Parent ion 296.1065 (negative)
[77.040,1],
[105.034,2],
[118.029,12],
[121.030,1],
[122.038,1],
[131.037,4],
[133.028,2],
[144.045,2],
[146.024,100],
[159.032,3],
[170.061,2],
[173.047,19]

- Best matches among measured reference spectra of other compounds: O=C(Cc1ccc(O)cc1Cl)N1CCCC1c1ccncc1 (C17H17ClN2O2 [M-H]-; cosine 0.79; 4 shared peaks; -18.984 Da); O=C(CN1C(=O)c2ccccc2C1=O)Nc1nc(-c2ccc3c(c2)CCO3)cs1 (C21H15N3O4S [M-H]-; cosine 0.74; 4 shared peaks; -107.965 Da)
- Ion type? [M-H]-
- Theoretical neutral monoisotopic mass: 297.1132
- Provide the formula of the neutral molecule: C15H20ClNO3
- Ring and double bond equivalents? 6
- Propose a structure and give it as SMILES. CC1CCCN(C(=O)Cc2ccc(O)cc2Cl)C1CO
- Instrument: Bruker timsTOF Pro 2
- Which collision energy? 60 eV
- CCS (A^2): 167.6
